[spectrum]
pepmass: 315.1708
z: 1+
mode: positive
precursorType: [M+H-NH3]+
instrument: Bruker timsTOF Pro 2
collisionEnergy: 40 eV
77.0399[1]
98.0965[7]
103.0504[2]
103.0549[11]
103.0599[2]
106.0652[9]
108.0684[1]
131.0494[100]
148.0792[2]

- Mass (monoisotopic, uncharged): 331.1896
- The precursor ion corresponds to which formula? C18H23N2O3+
- Which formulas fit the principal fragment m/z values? 131.0494 C9H7O+, 106.0652 C7H8N+, 103.0549 C8H7+
- Assign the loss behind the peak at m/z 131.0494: C9H16N2O2
- Formula: C18H25N3O3
- What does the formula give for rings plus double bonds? 8
- Which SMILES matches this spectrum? O=C(CC(NC(C)=O)c1ccccc1)N(CC(N)=O)C1CCCC1
